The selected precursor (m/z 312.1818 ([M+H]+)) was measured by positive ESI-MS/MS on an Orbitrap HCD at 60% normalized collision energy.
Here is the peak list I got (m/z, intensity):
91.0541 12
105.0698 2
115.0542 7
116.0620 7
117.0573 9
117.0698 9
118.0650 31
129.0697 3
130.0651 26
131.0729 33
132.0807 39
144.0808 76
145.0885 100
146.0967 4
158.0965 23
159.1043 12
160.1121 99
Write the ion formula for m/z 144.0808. C10H10N+. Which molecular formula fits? C17H21N5O. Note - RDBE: 10. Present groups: amide; aniline nitrogen; benzene ring. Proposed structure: CN(C)c1ccc(C2(C(=O)N3CC(n4cncn4)C3)CC2)cc1.
